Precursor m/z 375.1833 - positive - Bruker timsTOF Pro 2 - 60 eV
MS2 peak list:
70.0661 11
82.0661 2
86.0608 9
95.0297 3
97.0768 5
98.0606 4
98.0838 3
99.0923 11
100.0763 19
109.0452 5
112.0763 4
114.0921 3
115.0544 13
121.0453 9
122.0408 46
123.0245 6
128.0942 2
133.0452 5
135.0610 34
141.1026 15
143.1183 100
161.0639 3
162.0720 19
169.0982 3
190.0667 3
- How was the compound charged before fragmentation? [M+H]+
- Best-matching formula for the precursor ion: C19H24FN4O3+
- Anyone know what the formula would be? C19H23FN4O3
- What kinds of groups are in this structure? tertiary amine, urea, benzene ring, piperazine, morpholine, aryl fluoride
- Structure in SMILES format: c1(F)ccc(-c2nc(CCNC(=O)N3CCN4CCOCC4C3)co2)cc1
